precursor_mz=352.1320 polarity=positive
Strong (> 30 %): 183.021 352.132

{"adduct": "[M+H]+", "candidate_formulas": "C9H15F6N7O (+1.4 ppm), C8H23ClFN7O3S (-2.4 ppm), C18H22ClNO4 (+2.8 ppm), C16H19ClFN5O (-4.3 ppm), C14H18FN7OS (-8.6 ppm); 74 CHNOPSFCl formulas within 10 ppm", "formula": "C18H22ClNO4", "smiles": "O=C(O)C1CC2CCCCC2N1Cc1cc(Cl)c2c(c1)OCCO2", "name": "1-[(8-chloro-2,3-dihydro-1,4-benzodioxin-6-yl)methyl]-octahydro-1H-indole-2-carboxylic acid", "instrument": "Bruker timsTOF Pro 2", "collision_energy": "20 eV", "ccs": "179.6"}
